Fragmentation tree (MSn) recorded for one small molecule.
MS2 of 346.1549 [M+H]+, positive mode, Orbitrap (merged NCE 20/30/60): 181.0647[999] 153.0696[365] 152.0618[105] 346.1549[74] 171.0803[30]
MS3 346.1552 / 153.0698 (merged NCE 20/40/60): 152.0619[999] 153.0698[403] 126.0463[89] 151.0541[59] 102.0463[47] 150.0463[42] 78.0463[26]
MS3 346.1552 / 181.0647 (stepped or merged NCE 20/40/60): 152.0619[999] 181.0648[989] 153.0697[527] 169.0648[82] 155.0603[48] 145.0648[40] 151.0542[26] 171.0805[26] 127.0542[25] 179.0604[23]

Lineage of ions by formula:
C21H20N3O2+, minus C9H11N3O2 gives C12H9+
C21H20N3O2+, minus C8H11N3O gives C13H9O+
formula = C21H19N3O2
smiles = O=C(c1ccc(-c2ccccc2)cc1)N1CC(c2nc(C3CC3)no2)C1
